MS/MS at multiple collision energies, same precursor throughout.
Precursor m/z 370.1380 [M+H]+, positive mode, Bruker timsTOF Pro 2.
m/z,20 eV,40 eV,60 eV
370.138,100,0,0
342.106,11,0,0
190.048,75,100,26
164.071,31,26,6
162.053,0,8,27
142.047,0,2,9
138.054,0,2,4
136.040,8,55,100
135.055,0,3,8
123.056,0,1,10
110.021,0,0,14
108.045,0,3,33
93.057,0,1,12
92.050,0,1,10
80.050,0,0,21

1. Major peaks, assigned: 342.106 C15H15F3N3O3+, 190.048 C8H7F3NO+, 162.053 C7H7F3N+, 108.045 C6H6NO+, 93.057 C6H7N+, 80.050 C5H6N+
2. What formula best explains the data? C17H18F3N3O3
3. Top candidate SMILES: CCOc1nc(C)ccc1C(=O)NCc1ccc(OCC(F)(F)F)nc1
